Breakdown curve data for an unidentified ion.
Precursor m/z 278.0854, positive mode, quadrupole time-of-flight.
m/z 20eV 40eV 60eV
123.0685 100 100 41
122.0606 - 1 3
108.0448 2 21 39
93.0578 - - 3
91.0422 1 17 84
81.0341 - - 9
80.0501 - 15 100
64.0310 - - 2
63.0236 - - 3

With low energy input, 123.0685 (C7H9NO+) is the prominent product ion; with high energy input, 80.0501 (C5H6N+) is.
{"adduct": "[M+H]+", "fragments": "123.0685 C7H9NO+, 108.0448 C6H6NO+, 91.0422 C6H5N+, 80.0501 C5H6N+", "formula": "C14H15NO3S", "smiles": "COc1cccc(S(=O)Cc2cccc(OC)n2)c1"}
